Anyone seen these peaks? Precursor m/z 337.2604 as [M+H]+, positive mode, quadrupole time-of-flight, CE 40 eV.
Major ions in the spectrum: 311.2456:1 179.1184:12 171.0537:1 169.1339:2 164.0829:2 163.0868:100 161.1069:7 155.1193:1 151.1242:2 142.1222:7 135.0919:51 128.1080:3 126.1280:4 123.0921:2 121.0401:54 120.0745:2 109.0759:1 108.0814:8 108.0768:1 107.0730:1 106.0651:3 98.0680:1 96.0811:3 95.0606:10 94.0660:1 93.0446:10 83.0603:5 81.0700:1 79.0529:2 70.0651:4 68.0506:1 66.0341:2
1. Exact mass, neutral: 336.2525
2. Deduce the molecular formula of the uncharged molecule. C18H32N4O2
3. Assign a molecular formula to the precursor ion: C18H33N4O2+
4. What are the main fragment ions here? 179.1184 C10H15N2O+, 163.0868 C9H11N2O+, 135.0919 C8H11N2+, 121.0401 C6H5N2O+, 95.0606 C5H7N2+
5. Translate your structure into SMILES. Cn1cc(C2OCCCC2CNCCN2CCOCC2(C)C)cn1
